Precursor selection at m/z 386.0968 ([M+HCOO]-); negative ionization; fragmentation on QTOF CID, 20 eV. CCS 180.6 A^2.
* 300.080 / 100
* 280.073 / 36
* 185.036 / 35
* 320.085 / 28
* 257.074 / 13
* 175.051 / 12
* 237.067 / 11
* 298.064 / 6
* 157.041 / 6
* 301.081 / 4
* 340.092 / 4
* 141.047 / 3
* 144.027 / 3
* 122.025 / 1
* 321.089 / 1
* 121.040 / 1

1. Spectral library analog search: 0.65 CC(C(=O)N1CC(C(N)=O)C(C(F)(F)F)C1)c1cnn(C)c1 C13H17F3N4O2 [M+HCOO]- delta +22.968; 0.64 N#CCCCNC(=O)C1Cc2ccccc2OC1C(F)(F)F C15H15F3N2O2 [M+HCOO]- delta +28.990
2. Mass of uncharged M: 341.0987
3. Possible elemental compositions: C15H14F3N3O3 (-0.4 ppm), C7H16ClF4N7O2 (-1.2 ppm), C8H19F4N5OS2 (+5.5 ppm), C12H18ClF2N3O4 (+9.4 ppm), C24H11N3 (+9.7 ppm); 80 CHNOPSFCl formulas within 10 ppm
4. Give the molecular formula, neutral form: C15H14F3N3O3
5. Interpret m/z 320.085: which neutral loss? CH3FO2
6. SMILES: N#Cc1ccccc1OCC(=O)N1CC(C(N)=O)C(C(F)(F)F)C1
